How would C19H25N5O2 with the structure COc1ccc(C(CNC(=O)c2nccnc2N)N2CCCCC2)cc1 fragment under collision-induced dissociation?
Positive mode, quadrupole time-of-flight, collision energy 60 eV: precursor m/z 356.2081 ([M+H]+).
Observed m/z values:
67.0296 <0.04>, 77.0391 <0.08> <C6H5+>, 78.0467 <0.04> <C6H6+>, 86.0967 <0.07> <C5H12N+>
91.0545 <0.08> <C7H7+>, 94.0405 <0.90> <C4H4N3+>, 106.0416 <0.02> <C5H4N3+>, 118.0414 <0.03> <C6H4N3+>
118.0657 <0.03> <C8H8N+>, 121.0654 <1.00> <C8H9O+>, 122.0353 <0.03> <C5H4N3O+>, 133.0653 <0.07> <C9H9O+>
134.0609 <0.04> <C8H8NO+>, 150.0917 <0.05> <C9H12NO+>, 183.0802 <0.03> <C13H11O+>, 237.0778 <0.02> <C13H9N4O+>
